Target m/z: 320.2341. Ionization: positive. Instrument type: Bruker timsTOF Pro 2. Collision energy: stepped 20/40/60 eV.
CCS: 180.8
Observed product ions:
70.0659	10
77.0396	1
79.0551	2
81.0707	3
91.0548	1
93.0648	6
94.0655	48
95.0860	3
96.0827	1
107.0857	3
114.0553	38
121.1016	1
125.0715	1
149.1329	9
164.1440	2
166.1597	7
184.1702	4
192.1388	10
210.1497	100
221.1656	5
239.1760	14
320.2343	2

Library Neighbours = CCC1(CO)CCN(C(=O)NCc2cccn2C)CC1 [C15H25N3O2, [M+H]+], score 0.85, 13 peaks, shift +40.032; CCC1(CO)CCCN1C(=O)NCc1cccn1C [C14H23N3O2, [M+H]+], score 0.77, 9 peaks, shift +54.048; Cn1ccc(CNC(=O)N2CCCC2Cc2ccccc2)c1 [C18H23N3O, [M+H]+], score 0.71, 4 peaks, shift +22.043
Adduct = [M+H]+
Candidate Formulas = C16H34NO3P (-2.5 ppm), C18H29N3O2 (+2.7 ppm), C13H30ClN7 (+5.3 ppm), C13H27F2N7 (-8.7 ppm), C23H29N (-10.0 ppm); 10 CHNOPSFCl formulas within 10 ppm
Formula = C18H29N3O2
Rdbe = 6
Smiles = CC1CCC(O)C(C2CCCN2C(=O)NCc2cccn2C)C1
Name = 2-(2-hydroxy-5-methylcyclohexyl)-N-[(1-methyl-1H-pyrrol-2-yl)methyl]pyrrolidine-1-carboxamide
